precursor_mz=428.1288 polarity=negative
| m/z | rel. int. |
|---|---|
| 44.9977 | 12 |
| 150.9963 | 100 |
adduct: [M+HCOO]-
neutral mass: 383.1304
candidate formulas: C20H21N3O3S (+0.6 ppm), C11H25Cl2F2N5O3 (+0.9 ppm), C8H21F4N9S2 (+2.2 ppm); 59 CHNOPSFCl formulas within 5 ppm
formula: C20H21N3O3S
smiles: O=C(NCCn1cnc2ccsc2c1=O)C1(c2ccccc2)CCOCC1
instrument: Orbitrap ID-X
collision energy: NCE 60%
